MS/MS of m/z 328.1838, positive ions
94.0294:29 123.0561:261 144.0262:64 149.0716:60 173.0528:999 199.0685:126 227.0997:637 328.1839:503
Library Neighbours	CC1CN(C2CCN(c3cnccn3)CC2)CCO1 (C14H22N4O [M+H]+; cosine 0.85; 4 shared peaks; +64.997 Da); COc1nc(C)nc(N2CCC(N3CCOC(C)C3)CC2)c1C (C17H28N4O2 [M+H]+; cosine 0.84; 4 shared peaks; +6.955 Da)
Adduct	[M+H]+
Candidate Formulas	C13H24F3N3O3 (-1.4 ppm), C16H23F2N3O2 (+2.1 ppm), C9H26N7O4P (-5.7 ppm), C13H27F2N3O2S (-8.2 ppm); 28 CHNOPSFCl formulas within 10 ppm
Formula	C16H23F2N3O2
Rdbe	6
Smiles	CC1CN(C2CCN(c3ccc(OC(F)F)cn3)CC2)CCO1
Instrument	Bruker timsTOF Pro 2
Collision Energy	20/40/60 eV combined
Ccs	168.7
